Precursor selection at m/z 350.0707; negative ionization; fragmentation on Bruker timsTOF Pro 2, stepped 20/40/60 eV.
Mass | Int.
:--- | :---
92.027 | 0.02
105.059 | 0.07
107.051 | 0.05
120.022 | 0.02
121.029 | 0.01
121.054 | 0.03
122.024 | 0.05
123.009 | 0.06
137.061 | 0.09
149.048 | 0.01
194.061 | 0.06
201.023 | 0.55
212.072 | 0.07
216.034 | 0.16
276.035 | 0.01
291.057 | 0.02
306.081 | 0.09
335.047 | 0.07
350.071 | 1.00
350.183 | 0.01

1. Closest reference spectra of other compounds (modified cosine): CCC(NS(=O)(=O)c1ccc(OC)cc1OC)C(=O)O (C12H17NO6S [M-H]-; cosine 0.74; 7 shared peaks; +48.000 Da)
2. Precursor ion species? [M-H]-
3. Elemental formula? C16H17NO6S
4. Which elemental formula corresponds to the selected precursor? C16H16NO6S-
5. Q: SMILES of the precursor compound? COc1ccc(OC)c(S(=O)(=O)Nc2cccc(C(=O)O)c2C)c1
